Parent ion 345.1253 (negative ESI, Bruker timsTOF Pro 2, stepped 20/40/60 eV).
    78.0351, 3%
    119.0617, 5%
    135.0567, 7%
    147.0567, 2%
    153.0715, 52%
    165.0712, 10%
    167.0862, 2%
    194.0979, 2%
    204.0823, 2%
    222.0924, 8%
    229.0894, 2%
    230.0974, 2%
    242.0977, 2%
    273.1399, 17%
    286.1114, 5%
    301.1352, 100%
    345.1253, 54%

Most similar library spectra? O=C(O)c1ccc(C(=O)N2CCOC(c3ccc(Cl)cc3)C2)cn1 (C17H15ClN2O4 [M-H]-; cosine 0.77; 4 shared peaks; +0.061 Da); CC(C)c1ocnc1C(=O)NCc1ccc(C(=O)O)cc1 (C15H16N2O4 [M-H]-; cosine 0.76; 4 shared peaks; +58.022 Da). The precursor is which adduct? [M-H]-. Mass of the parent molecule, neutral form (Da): 346.1317. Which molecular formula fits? C21H18N2O3. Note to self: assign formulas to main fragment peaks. 301.1352 C20H17N2O-, 286.1114 C19H14N2O-, 273.1399 C19H17N2-, 222.0924 C15H12NO-, 165.0712 C13H9-, 153.0715 C12H9-, 135.0567 C7H7N2O-, 119.0617 C7H7N2-. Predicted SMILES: CN(Cc1ccccc1-c1ccccc1)C(=O)c1ccc(C(=O)O)cn1. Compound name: 6-[({[1,1'-biphenyl]-2-yl}methyl)(methyl)carbamoyl]pyridine-3-carboxylic acid.
